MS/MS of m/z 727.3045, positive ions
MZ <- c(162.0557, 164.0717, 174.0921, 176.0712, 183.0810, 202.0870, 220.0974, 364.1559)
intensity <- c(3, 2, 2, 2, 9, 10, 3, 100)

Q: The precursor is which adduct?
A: [2M+H]+
Q: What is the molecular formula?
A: C22H21NO4
Q: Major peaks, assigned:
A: 364.1559 C22H22NO4+, 202.0870 C12H12NO2+, 183.0810 C13H11O+
Q: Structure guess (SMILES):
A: O=C1CCc2cc(OCC(O)COc3ccc4ccccc4c3)ccc2N1
Q: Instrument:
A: Bruker timsTOF Pro 2
Q: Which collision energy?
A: 20/40/60 eV combined
Q: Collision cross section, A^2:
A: 272.7
